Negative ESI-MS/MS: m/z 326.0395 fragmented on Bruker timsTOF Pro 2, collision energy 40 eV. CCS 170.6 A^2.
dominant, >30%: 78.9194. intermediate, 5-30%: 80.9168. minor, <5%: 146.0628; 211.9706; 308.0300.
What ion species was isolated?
[M-H]-
What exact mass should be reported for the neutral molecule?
327.0470
Chemical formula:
C14H18BrNO3
Fingerprint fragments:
78.9194 = bromide
Tentative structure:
Cc1ccc(C(=O)NCC2(O)CCOCC2)cc1Br
Name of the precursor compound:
3-bromo-N-[(4-hydroxyoxan-4-yl)methyl]-4-methylbenzamide
